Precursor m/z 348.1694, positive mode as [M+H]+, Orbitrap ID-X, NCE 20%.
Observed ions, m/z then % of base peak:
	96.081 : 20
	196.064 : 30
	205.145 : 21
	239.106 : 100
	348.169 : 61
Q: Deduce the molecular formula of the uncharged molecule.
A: C16H22ClN7
Q: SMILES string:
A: C1CC(N(C)c2ncc(Cl)cn2)CCN1Cc1nnc2n1CCC2
